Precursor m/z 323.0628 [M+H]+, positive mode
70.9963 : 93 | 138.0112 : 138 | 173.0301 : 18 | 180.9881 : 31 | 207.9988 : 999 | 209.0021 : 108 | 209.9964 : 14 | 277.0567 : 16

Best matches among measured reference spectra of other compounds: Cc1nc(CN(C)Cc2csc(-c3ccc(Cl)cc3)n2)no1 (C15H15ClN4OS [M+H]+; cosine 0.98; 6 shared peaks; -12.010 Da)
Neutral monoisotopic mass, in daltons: 322.0543
Which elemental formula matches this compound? C15H15ClN2O2S
Deduce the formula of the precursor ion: C15H16ClN2O2S+
Structural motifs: carboxylic acid; tertiary amine; benzene ring; pyrrolidine; thiazole; aryl chloride
Structure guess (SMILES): O=C(O)C1CCCN1Cc1csc(-c2ccc(Cl)cc2)n1
MS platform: Bruker timsTOF Pro 2
CE: 40 eV
Collision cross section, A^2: 174.0
